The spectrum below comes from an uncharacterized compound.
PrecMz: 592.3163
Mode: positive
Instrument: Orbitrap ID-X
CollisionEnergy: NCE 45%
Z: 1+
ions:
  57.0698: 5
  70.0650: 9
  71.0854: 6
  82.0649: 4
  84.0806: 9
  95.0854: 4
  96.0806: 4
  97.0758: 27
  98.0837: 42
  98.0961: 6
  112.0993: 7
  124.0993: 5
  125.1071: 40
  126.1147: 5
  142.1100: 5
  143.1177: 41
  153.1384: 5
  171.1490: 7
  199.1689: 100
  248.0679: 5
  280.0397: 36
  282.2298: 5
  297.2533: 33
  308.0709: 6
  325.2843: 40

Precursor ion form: [M+H]+. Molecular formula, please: C32H44F3N3O2S. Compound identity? Fluphenazine decanoate. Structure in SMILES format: CCCCCCCCCC(=O)OCCN1CCN(CCCN2c3ccccc3Sc3ccc(C(F)(F)F)cc32)CC1.
